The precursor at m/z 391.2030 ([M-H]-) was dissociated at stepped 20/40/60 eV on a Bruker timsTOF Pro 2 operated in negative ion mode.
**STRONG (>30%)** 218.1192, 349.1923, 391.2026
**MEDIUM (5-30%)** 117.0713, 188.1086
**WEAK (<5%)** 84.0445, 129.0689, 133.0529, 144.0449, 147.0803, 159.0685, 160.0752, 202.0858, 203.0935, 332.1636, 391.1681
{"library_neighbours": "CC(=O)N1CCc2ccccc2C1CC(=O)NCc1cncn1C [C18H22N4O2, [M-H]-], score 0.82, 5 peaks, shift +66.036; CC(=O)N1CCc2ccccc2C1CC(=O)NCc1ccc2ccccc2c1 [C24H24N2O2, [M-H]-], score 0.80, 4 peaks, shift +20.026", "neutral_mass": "392.2100", "candidate_formulas": "C24H28N2O3 (+0.7 ppm), C14H26F2N8O3 (+1.7 ppm), C19H34ClFN2OS (+9.8 ppm); 66 CHNOPSFCl formulas within 10 ppm", "formula": "C24H28N2O3", "groups": "amide; methoxy; benzene ring", "smiles": "COc1cccc(C2(CNC(=O)CC3c4ccccc4CCN3C(C)=O)CC2)c1"}
